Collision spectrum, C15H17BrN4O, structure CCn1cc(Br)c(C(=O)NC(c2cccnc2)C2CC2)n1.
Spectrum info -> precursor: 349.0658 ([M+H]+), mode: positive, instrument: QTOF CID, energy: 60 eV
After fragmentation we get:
{"peakList": [[117.058, 999, "C8H7N+"], [172.935, 782, "C4H2BrN2O+"], [130.065, 731, "C9H8N+"], [200.966, 217, "C6H6BrN2O+"], [132.081, 143, "C9H10N+"], [103.055, 95, "C8H7+"], [90.047, 90, "C7H6+"], [115.054, 78, "C9H7+"], [80.050, 75, "C5H6N+"], [89.039, 72, "C7H5+"], [107.061, 65, "C6H7N2+"], [77.039, 59, "C6H5+"], [116.933, 42], [146.955, 32, "C3H4BrN2+"], [128.051, 28, "C9H6N+"]]}
CCS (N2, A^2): 181.5
